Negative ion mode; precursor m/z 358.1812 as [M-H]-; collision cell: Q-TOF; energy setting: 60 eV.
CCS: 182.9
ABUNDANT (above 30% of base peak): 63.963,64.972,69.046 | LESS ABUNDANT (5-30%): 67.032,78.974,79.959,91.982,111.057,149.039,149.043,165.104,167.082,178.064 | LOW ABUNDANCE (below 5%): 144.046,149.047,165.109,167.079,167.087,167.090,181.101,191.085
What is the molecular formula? C16H29N3O4S
Which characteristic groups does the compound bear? carboxylic acid, tertiary amine, sulfonamide, piperazine
2D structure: CN(C1CCCCC1)S(=O)(=O)N1CCN(CC2(C(=O)O)CC2)CC1
